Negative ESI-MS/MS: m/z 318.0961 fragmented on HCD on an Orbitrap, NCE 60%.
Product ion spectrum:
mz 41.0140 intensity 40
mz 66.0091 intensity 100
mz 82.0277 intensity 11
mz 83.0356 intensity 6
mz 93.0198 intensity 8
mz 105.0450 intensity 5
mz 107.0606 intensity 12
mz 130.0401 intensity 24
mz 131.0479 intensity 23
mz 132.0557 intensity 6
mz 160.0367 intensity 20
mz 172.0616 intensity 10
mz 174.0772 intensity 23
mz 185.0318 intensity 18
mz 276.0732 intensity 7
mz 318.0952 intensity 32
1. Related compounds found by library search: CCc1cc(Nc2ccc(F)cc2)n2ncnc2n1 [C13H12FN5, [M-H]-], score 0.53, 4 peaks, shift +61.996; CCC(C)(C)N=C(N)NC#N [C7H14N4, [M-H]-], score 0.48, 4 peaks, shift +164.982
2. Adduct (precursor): [M-H]-
3. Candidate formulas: C10H21ClF2N3O2P (+1.8 ppm), C9H14FN7O5 (-2.1 ppm), C15H12F3N5 (-3.5 ppm), C15H17F4NS (+5.0 ppm); 29 CHNOPSFCl formulas within 5 ppm
4. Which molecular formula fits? C15H12F3N5
5. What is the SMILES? FC(F)(F)c1cccc(Nc2c3c(nc4ncnn24)CCC3)c1
